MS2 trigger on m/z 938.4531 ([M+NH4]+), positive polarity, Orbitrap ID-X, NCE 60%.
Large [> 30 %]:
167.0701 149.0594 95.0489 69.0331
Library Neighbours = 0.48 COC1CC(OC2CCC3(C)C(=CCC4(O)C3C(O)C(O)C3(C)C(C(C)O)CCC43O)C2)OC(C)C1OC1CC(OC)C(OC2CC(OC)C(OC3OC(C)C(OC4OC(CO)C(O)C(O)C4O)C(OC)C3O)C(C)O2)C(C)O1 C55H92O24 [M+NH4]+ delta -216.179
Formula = C50H64O16
Rdbe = 19
